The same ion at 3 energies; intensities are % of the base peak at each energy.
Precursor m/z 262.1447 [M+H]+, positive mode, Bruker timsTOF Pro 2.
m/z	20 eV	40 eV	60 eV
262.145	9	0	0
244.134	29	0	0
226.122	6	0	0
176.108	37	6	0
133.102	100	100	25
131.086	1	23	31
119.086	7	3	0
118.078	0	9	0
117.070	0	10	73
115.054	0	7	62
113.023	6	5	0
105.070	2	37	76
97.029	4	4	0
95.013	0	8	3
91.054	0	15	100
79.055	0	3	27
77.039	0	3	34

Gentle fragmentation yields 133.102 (C10H13+) as the main ion, while stronger fragmentation makes 91.054 (C7H7+) the main ion.
1. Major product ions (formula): 244.134 C15H18NO2+; 176.108 C11H14NO+; 133.102 C10H13+; 131.086 C10H11+; 117.070 C9H9+; 115.054 C9H7+; 105.070 C8H9+; 91.054 C7H7+
2. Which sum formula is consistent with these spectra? C15H19NO3
3. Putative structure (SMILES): Cc1ccc(CCNC(=O)C2(C(=O)O)CC2)c(C)c1
